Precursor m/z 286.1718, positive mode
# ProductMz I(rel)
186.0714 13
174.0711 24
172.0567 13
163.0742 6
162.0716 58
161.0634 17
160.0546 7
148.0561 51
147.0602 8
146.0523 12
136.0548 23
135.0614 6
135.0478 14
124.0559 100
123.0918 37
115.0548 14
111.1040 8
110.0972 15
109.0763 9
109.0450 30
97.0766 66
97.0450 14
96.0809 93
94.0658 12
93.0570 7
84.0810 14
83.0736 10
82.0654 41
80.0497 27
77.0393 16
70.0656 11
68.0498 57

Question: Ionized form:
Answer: [M+H]+
Question: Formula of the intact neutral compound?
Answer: C17H20FN3
Question: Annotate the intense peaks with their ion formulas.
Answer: 162.0716 C10H9FN+, 148.0561 C9H7FN+, 123.0918 C7H11N2+, 109.0450 C7H6F+, 97.0766 C5H9N2+, 96.0809 C6H10N+, 82.0654 C5H8N+, 68.0498 C4H6N+
Question: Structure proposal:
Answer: N#CCCCN1CCC(c2c[nH]c3cc(F)ccc23)CC1
Question: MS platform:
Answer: Bruker timsTOF Pro 2
Question: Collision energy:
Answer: 60 eV
Question: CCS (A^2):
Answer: 172.1
